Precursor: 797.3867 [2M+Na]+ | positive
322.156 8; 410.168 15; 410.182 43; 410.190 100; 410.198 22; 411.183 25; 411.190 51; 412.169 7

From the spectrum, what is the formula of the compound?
C21H29N3O2S
double_bond_equivalents:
9
Structural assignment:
Cc1ccc(C(=O)N2CCN(C3CN(C(=O)C45CCCCC4C5)C3)CC2)s1
Which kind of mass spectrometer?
Bruker timsTOF Pro 2
CE:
20 eV
CCS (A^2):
277.0
